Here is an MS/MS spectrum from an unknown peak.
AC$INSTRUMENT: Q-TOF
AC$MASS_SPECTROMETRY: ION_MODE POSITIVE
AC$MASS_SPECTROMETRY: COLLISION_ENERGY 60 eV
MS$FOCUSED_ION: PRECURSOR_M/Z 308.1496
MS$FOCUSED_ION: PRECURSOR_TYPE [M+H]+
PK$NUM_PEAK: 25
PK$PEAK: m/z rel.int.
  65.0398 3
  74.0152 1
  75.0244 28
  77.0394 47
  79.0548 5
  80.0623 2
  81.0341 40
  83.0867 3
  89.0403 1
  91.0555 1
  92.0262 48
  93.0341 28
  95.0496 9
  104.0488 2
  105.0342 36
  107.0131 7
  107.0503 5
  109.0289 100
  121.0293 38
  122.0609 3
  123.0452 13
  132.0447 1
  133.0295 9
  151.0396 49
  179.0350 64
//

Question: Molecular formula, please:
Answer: C16H21NO5
Question: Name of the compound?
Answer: 2-(3-{[(2,2-dimethyloxolan-3-yl)methyl]carbamoyl}phenoxy)acetic acid
Question: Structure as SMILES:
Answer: c1(OCC(=O)O)cccc(C(=O)NCC2CCOC2(C)C)c1
